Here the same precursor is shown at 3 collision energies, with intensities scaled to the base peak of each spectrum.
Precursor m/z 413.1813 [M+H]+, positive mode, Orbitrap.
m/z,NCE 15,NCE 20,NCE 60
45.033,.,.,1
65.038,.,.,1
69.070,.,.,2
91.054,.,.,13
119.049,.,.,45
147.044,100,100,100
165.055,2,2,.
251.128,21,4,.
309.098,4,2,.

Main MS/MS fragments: 251.128 C14H19O4+, 147.044 C9H7O2+, 119.049 C8H7O+, 91.054 C7H7+
MolecularFormula: C20H28O9
What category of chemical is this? Fatty Acyls / Fatty acyl glycosides
SMILES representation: C1(O)C(OC(C)CC(C)OC(=O)C=Cc2ccc(O)cc2)OC(CO)C(O)C1O
